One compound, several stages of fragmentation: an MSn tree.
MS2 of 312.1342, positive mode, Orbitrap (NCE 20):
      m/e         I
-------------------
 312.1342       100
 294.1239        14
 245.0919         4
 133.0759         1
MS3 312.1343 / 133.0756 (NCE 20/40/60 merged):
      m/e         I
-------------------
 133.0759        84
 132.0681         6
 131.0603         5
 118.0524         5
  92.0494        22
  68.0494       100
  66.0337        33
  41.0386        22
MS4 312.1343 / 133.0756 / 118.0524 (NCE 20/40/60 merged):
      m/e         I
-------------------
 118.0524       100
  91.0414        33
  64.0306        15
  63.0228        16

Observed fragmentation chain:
C17H18N3O3+, minus C9H9NO3 gives C8H9N2+, minus CH3 gives C7H6N2+
Ion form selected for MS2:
[M+H]+
Which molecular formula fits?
C17H17N3O3
What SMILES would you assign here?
Cc1cc(C(=O)Nc2ccc3c(c2)OCCO3)nc(C2CC2)n1
